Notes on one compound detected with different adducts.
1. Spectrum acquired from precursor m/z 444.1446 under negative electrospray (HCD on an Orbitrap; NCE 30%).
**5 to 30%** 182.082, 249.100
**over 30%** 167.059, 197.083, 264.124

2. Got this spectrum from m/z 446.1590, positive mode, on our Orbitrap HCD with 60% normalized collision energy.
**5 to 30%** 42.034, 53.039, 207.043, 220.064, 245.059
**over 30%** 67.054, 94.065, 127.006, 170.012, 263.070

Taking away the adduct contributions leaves 445.1519 from 444.1446 as [M-H]-, 445.1517 from 446.1590 as [M+H]+.
Q: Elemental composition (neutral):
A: C21H24ClN5O4
Q: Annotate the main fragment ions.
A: from the [M-H]- precursor, 264.124 C14H18NO4-, 197.083 C11H9N4-, 182.082 C9H12NO3-
Q: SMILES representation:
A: Clc1ccc2nnc(N3CCCC(C(=O)Nc4cc(OC)c(OC)c(OC)c4)C3)n2c1
Q: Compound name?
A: 1-{6-CHLORO-[1,2,4]TRIAZOLO[4,3-A]PYRIDIN-3-YL}-N-(3,4,5-TRIMETHOXYPHENYL)PIPERIDINE-3-CARBOXAMIDE
